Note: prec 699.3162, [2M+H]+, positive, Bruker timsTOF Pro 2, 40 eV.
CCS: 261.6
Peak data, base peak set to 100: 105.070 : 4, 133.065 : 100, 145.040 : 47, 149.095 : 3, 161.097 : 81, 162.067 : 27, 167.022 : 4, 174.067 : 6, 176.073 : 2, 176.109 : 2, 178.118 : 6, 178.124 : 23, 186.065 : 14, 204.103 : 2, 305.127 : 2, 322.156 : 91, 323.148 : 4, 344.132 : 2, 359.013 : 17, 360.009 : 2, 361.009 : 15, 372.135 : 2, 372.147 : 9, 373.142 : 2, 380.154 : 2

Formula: C19H19N5O2
Fragments: 178.124 C11H16NO+; 161.097 C11H13O+; 133.065 C9H9O+; 105.070 C8H9+
Smiles: CCOc1ccc2c(c1)CN(C(=O)c1ccccc1-n1cnnn1)CC2
